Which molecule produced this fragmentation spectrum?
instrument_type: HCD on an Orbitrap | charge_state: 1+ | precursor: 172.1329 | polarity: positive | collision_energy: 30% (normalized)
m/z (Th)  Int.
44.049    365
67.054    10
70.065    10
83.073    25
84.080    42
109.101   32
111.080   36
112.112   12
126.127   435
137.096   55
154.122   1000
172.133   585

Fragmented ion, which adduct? [M+H]+. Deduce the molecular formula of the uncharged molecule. C9H17NO2. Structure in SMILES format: CC(C)(C(=O)O)C1CCCNC1.
